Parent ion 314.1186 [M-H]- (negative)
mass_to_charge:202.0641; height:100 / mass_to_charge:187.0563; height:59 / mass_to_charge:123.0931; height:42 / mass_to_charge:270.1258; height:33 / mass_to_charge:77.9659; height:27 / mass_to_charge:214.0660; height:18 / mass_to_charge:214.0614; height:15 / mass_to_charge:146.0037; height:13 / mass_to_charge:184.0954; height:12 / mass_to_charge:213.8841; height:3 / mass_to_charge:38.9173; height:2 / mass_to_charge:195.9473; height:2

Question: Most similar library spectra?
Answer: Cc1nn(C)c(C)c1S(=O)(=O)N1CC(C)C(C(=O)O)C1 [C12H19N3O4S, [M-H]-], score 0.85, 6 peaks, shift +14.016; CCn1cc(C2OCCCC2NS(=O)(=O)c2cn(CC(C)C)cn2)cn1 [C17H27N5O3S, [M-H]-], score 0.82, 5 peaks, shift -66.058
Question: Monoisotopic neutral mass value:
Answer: 315.1253
Question: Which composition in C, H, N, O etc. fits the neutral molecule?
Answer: C13H21N3O4S
Question: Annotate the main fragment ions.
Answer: 202.0641 C7H12N3O2S-, 187.0563 C7H11N2O2S-, 123.0931 C7H11N2-
Question: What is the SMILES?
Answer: c1nc(S(=O)(=O)N2CCC(C(=O)O)CC2)cn1CC(C)C
Question: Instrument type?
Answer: Bruker timsTOF Pro 2
Question: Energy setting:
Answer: 40 eV
Question: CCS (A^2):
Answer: 179.4
